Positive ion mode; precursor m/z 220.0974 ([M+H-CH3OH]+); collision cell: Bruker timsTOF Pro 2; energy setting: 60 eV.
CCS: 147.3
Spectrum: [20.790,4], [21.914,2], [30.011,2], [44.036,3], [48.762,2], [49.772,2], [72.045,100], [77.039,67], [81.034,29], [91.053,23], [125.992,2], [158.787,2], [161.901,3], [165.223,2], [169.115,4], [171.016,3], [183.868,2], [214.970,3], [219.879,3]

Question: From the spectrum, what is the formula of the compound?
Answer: C13H17NO4
Question: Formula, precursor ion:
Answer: C12H14NO3+
Question: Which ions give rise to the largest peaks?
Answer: 81.034 C5H5O+, 77.039 C6H5+, 72.045 C3H6NO+
Question: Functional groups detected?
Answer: carboxylic acid; amide; methoxy; benzene ring
Question: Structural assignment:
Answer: COC(C)(C)C(=O)NCc1ccc(C(=O)O)cc1
Question: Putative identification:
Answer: 4-[(2-methoxy-2-methylpropanamido)methyl]benzoic acid
